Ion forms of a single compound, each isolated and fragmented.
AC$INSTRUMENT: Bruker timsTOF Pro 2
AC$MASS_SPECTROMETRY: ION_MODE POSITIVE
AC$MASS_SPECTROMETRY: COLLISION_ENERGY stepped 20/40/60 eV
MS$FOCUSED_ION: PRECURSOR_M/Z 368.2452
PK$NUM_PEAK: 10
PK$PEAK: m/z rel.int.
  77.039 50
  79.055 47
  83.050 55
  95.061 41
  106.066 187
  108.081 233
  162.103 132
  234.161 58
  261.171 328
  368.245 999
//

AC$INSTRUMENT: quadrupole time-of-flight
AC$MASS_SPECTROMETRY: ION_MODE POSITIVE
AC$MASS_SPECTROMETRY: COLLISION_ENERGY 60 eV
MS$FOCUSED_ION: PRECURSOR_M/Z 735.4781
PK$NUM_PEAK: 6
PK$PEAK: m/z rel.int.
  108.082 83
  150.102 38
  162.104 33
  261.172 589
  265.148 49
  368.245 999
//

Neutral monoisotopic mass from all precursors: 367.2379 from 368.2452 as [M+H]+, 367.2354 from 735.4781 as [2M+H]+.
Question: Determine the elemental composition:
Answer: C21H29N5O
Question: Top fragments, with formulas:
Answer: from the [2M+H]+ precursor, 368.245 C21H30N5O+, 261.172 C14H21N4O+, 162.104 C9H12N3+, 150.102 C8H12N3+, 108.082 C7H10N+
Question: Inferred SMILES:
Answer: Cc1cncc(CN2CC(CNC(=O)C3(C)CC3)C(c3cncn3C)C2)c1
